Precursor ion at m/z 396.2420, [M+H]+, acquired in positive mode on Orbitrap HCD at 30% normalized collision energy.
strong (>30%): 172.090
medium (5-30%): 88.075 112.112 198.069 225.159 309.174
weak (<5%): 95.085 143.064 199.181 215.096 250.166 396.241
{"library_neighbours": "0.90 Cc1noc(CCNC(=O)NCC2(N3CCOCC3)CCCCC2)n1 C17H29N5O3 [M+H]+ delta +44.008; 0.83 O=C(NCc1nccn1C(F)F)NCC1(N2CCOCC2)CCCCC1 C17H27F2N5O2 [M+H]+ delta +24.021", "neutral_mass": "395.2355", "formula": "C19H33N5O2S", "fragments": "309.174 C15H25N4OS+; 225.159 C12H21N2O2+; 172.090 C7H14N3S+", "smiles": "CC(C)(C)c1nnc(CNC(=O)NCC2(N3CCOCC3)CCCCC2)s1"}
